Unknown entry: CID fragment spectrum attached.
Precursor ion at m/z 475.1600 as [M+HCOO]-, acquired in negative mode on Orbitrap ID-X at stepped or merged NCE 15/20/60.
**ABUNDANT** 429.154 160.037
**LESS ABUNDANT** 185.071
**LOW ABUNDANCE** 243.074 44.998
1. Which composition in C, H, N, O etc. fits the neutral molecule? C22H21F3N4O2
2. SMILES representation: Cc1ccc(-c2ccc(=O)n(CCCNC(=O)Nc3cccc(C(F)(F)F)c3)n2)cc1
